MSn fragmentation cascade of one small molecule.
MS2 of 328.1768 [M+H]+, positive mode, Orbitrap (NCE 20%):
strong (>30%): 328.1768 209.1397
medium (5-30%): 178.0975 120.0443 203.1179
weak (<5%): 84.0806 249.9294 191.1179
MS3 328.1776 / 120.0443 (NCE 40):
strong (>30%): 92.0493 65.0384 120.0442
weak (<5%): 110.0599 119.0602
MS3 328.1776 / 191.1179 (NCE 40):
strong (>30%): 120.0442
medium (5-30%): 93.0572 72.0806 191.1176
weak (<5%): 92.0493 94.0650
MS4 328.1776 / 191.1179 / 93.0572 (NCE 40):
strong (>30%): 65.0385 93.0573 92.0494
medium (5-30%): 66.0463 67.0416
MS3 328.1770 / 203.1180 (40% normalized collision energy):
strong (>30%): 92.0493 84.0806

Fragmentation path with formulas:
C17H22N5O2+, minus C10H16N4O gives C7H6NO+
C17H22N5O2+, minus C6H7N3O gives C11H15N2O+, minus C5H8NO gives C6H7N+
C17H22N5O2+, minus C5H7N3O gives C12H15N2O+
Formula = C17H21N5O2
Smiles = COc1nccnc1N1CCC(N(C)C(=O)Cc2cccnc2)C1
